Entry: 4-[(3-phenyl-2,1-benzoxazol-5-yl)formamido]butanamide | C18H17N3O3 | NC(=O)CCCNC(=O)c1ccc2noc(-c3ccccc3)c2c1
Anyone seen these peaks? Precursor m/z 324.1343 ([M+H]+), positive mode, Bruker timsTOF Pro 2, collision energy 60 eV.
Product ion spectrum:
STRONG, above 30% of base peak	139.0552 / 166.0662 [C12H8N+]
MEDIUM, 5-30%	105.0342 [C7H5O+] / 165.0572 [C12H7N+]
WEAK, below 5%	77.0391 [C6H5+] / 85.0768 [C4H9N2+] / 91.0184 / 115.0553 / 129.0343 / 193.0522 [C13H7NO+] / 194.0601 [C13H8NO+]
CCS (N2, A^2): 183.0
